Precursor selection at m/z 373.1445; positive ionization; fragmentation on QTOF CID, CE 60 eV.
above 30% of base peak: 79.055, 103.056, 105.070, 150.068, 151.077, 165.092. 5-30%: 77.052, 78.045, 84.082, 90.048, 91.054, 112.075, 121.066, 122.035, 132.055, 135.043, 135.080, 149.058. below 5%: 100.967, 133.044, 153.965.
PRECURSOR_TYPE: [M+H]+
Proposed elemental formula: C16H24N2O6S
Identify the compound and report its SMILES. OC(=O)C1CCN(S(=O)(=O)NCCc2ccc(OC)cc2OC)CC1
